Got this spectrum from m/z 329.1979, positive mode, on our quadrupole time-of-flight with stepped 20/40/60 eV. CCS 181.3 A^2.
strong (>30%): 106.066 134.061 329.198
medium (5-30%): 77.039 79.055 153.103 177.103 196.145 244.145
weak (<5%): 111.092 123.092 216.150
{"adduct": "[M+H]+", "formula": "C18H24N4O2", "name": "4-(2-cyclopropyl-1H-pyrrole-3-carbonyl)-3-(1,3,5-trimethyl-1H-pyrazol-4-yl)morpholine", "smiles": "Cc1nn(C)c(C)c1C1COCCN1C(=O)c1cc[nH]c1C1CC1"}
